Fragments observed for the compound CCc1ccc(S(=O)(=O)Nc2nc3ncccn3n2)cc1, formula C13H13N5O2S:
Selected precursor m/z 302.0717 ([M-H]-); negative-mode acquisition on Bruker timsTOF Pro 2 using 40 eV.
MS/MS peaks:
#M/Z | Int. | Ion
63.9621 | 5 | O2S-
92.0248 | 2 | 
105.0325 | 4 | 
105.0712 | 28 | C8H9-
119.0359 | 4 | C5H3N4-
121.0667 | 5 | 
133.0396 | 6 | 
169.0330 | 100 | C8H9O2S-
209.0387 | 23 | 
302.0718 | 10 | C13H12N5O2S-
